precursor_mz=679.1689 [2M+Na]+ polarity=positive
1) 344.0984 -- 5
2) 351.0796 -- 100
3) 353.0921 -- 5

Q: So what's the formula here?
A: C14H17FN2O4S
Q: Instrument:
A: Bruker timsTOF Pro 2
Q: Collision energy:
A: 20 eV
Q: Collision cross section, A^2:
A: 230.3
